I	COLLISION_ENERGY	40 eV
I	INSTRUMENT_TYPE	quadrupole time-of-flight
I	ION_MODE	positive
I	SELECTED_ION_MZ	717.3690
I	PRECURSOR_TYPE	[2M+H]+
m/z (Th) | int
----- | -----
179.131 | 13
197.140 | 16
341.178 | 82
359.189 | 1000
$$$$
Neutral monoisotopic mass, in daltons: 358.1805
Formula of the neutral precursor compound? C19H23FN4O2
Which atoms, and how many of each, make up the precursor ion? C38H47F2N8O4+
Which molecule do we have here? 4-(3-fluorophenyl)-N-{[(1R,2R,4S)-2-hydroxy-4-(4-methyl-4H-1,2,4-triazol-3-yl)cyclopentyl]methyl}but-3-enamide
What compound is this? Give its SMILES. Cn1cnnc1C1CC(O)C(CNC(=O)CC=Cc2cccc(F)c2)C1
